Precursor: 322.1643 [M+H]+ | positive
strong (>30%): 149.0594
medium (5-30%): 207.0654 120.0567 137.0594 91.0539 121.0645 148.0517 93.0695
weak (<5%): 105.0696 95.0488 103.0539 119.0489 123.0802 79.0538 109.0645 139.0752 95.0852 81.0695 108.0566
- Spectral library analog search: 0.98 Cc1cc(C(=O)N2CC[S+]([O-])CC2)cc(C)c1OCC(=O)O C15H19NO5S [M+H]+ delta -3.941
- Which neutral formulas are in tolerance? C11H24N5O4P (+1.3 ppm), C17H23NO5 (-1.9 ppm), C8H22F3N7OS (+3.6 ppm); 11 CHNOPSFCl formulas within 5 ppm
- Give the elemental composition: C17H23NO5
- SMILES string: Cc1cc(C(=O)NC(C)C2CCCO2)cc(C)c1OCC(=O)O
- Instrument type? Orbitrap ID-X
- Energy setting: NCE 60%
